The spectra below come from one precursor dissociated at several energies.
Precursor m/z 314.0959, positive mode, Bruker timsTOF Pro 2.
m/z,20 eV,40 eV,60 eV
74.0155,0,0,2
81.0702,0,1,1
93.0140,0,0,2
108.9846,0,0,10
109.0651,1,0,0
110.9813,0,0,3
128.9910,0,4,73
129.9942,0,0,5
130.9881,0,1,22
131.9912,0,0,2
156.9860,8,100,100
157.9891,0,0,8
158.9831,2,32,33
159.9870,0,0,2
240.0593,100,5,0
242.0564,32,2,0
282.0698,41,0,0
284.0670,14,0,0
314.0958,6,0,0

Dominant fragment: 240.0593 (C12H12ClFNO+) at low energy, 156.9860 (C7H3ClFO+) at high energy.
- Give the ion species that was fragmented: [M+H]+
- What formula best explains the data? C15H17ClFNO3
- Suggested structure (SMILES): COC(=O)CC1CCCCN1C(=O)c1cc(Cl)ccc1F
